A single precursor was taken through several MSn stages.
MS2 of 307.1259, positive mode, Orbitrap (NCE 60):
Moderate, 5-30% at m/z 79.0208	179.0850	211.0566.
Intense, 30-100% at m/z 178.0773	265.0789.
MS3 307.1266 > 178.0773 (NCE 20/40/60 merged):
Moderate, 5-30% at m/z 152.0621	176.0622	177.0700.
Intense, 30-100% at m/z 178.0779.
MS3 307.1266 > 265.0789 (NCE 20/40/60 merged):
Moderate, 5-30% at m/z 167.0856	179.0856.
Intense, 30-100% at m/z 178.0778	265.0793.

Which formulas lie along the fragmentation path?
C19H19N2S+ -(C5H9N2S)-> C14H10+
C19H19N2S+ -(C3H6)-> C16H13N2S+
adduct	[M+H]+
formula	C19H18N2S
smiles	C1=C(c2ccc(-c3ccccc3)cc2)N2CCCCN=C2S1
